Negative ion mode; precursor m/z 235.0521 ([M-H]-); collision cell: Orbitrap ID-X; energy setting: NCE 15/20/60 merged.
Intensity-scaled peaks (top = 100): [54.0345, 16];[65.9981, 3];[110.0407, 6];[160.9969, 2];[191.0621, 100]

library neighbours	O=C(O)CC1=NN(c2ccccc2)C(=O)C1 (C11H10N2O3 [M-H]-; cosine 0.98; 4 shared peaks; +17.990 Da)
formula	C11H9FN2O3
neutral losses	CO2 (carbon dioxide) to 191.0621
rdbe	8
groups	carboxylic acid, benzene ring, pyrazole, aryl fluoride
smiles	O=C(O)Cc1cc(=O)n(-c2ccc(F)cc2)[nH]1
